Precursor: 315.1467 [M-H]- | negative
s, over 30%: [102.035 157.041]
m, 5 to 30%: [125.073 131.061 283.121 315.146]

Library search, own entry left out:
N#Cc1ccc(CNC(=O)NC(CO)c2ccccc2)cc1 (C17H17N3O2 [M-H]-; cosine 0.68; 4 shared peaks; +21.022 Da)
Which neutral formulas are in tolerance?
C16H20N4O3 (+1.4 ppm), C14H25N2O4P (-3.9 ppm), C10H25ClN4O5 (+8.3 ppm); 37 CHNOPSFCl formulas within 10 ppm
Give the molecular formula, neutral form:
C16H20N4O3
What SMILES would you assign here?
COC(=O)N1CCCC(NC(=O)NCc2ccc(C#N)cc2)C1
MS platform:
Bruker timsTOF Pro 2
CE:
20/40/60 eV combined
Collision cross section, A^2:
181.5
